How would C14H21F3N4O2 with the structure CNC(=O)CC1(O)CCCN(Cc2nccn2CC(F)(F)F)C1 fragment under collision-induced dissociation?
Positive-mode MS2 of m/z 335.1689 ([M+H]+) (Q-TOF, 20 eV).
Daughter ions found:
151.048 3
155.119 2
167.119 6
185.129 100
317.159 15
335.170 80
CCS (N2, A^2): 169.8
